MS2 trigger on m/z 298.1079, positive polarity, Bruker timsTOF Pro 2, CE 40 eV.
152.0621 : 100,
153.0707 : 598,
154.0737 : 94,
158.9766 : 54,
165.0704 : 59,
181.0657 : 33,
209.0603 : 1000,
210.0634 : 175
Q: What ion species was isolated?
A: [M+H]+
Q: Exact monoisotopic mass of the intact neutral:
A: 297.1001
Q: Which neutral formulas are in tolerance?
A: C17H15NO4 (+1.7 ppm), C15H17F2NOS (+2.5 ppm), C12H24ClNOS2 (+6.2 ppm); 39 CHNOPSFCl formulas within 10 ppm
Q: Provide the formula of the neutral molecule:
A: C17H15NO4
Q: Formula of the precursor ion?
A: C17H16NO4+
Q: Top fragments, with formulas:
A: 209.0603 C14H9O2+, 181.0657 C13H9O+, 165.0704 C13H9+, 153.0707 C12H9+, 152.0621 C12H8+
Q: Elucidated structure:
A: Cc1c(C(=O)NCCC(=O)O)oc2c1ccc1ccccc12
